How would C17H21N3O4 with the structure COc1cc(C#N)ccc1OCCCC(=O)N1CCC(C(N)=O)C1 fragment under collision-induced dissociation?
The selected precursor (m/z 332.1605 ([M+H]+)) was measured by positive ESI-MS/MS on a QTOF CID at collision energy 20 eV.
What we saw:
Product m/z  Rel. Int.  annotation
98.0606  3  C5H8NO+
115.0871  18  C5H11N2O+
183.1136  100  C9H15N2O2+
218.0817  3  C12H12NO3+
332.1613  28  C17H22N3O4+
CCS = 183.6
